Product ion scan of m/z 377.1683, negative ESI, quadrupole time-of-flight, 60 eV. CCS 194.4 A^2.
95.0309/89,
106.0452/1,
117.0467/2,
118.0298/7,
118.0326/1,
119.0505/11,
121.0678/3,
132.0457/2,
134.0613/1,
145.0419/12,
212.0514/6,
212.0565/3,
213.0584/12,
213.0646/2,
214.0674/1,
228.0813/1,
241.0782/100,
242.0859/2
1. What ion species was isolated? [M-H]-
2. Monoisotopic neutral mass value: 378.1744
3. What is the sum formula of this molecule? C23H23FN2O2
4. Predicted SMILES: COc1cc(CNCc2cccc(NC(=O)c3ccc(F)cc3)c2)ccc1C
5. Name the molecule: 4-fluoro-N-[3-({[(3-methoxy-4-methylphenyl)methyl]amino}methyl)phenyl]benzamide
